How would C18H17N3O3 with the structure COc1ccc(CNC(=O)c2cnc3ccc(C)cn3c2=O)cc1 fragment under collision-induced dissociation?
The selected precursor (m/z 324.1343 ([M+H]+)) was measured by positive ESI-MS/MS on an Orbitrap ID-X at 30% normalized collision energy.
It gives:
idx;Product m/z;rel. int.;assignment
1;121.0646;100;C8H9O+
2;324.1338;19;C18H18N3O3+
3;189.0657;18;C10H9N2O2+
4;136.0755;13;C8H10NO+
5;161.0708;5;C9H9N2O+
6;205.0607;4;
7;187.0501;4;C10H7N2O2+
